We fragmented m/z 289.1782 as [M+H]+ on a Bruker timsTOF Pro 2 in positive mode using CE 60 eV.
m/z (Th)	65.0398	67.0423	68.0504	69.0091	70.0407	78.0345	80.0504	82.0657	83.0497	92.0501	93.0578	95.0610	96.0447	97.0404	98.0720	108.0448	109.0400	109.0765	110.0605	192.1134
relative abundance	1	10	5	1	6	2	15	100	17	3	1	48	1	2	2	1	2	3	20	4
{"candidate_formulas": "C11H21FN6O2 (-0.3 ppm), C16H23F3O (+2.9 ppm), C14H20N6O (+3.7 ppm), C18H24O3 (-5.6 ppm); 15 CHNOPSFCl formulas within 10 ppm", "formula": "C14H20N6O", "smiles": "CCn1ncnc1CN1CCC(c2nc(C3CC3)no2)C1"}
